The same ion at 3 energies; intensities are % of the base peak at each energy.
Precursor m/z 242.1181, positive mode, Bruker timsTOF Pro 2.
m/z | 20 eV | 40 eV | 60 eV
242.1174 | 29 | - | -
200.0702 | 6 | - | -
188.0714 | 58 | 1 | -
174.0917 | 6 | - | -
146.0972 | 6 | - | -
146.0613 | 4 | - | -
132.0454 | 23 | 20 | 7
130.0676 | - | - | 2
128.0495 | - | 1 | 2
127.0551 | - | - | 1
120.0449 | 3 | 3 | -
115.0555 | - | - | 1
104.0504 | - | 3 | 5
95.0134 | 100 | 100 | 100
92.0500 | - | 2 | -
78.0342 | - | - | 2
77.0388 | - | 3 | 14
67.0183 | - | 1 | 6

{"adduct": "[M+H]+", "fragments": "188.0714 C11H10NO2+; 132.0454 C8H6NO+; 95.0134 C5H3O2+; 77.0388 C6H5+", "formula": "C15H15NO2", "smiles": "C=CCCc1ccccc1NC(=O)c1ccoc1", "name": "N-[2-(but-3-en-1-yl)phenyl]furan-3-carboxamide"}
